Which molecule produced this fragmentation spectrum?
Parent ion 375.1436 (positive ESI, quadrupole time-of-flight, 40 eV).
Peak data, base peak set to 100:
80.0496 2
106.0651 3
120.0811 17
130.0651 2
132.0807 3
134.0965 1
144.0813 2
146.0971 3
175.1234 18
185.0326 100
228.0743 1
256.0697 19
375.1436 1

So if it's [M+H]+, the molecule itself is 375.1436 - 1.0073 = 374.1363 Da.
Formula: C19H17F3N4O, +2.3 ppm, RDBE 12 (one of 108 candidates at 10 ppm).
The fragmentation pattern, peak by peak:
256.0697 C11H9F3N3O+, loss of C8H9N
185.0326 C8H4F3N2+, loss of C11H14N2O
175.1234 C11H15N2+, loss of C8H3F3N2O
120.0811 C8H10N+, loss of C11H8F3N3O
106.0651 C7H8N+, loss of C12H10F3N3O
Q: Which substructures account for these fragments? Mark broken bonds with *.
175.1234 *CN1CCCC(c2ccncc2)C1
This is 4-(1-{[3-(3,4,5-trifluorophenyl)-1,2,4-oxadiazol-5-yl]methyl}piperidin-3-yl)pyridine (C19H17F3N4O): Fc1cc(-c2noc(CN3CCCC(c4ccncc4)C3)n2)cc(F)c1F
